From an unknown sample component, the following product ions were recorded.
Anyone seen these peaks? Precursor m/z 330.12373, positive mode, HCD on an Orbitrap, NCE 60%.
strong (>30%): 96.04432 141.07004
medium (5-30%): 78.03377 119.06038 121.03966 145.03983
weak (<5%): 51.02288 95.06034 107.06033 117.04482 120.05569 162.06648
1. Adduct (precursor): [M+H]+
2. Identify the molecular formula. C20H15N3O2
3. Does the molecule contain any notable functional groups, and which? amide; benzene ring; pyridine
4. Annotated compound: 2-(NAPHTHALEN-1-YL)-N-[3-(PYRIDIN-2-YL)-1,2-OXAZOL-5-YL]ACETAMIDE
5. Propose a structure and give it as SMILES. O=C(Cc1cccc2ccccc12)Nc1cc(-c2ccccn2)no1
